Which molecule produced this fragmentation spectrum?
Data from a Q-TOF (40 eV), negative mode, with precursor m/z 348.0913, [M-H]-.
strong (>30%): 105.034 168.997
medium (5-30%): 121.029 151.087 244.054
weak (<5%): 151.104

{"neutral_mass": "349.0984", "precursor_ion": "C17H18NO5S-", "fragments": "168.997 C7H5O3S-; 121.029 C7H5O2-; 105.034 C7H5O-", "formula": "C17H19NO5S", "smiles": "O=S(=O)(c1cc(CC(=O)O)ccc1OC)N(CC)c1ccccc1"}
